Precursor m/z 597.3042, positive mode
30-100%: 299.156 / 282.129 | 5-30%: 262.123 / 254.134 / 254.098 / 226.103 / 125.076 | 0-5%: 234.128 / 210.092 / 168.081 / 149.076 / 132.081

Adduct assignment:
[2M+H]+
Enter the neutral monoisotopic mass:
298.1481
Formula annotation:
C18H19FN2O
Annotated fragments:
299.156 C18H20FN2O+, 282.129 C18H17FNO+, 262.123 C18H16NO+, 254.134 C17H17FN+, 254.098 C16H13FNO+, 234.128 C17H16N+, 226.103 C15H13FN+, 149.076 C10H10F+
Which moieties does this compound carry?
amide, primary amine, benzene ring, aryl fluoride
Proposed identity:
N-[3-(aminomethyl)phenyl]-1-(4-fluorophenyl)cyclobutane-1-carboxamide
Annotation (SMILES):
NCc1cccc(NC(=O)C2(c3ccc(F)cc3)CCC2)c1
Which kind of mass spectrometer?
Bruker timsTOF Pro 2
Collision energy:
stepped 20/40/60 eV
Collision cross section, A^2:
249.3
